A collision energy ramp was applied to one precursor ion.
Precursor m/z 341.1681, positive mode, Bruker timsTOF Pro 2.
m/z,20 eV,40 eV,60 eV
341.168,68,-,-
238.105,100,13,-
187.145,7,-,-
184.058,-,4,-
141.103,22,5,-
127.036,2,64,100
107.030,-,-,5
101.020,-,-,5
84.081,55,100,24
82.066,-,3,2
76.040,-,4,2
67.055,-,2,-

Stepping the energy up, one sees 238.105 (C13H14F2NO+) lose its lead to 127.036 (C7H5F2+).
Question: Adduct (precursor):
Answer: [M+H]+
Question: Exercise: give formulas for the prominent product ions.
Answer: 238.105 C13H14F2NO+; 141.103 C7H13N2O+; 127.036 C7H5F2+; 84.081 C5H10N+
Question: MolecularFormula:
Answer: C17H22F2N2O3
Question: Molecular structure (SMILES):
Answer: CCOC(=O)N(C)C1CCN(C(=O)Cc2cc(F)ccc2F)CC1
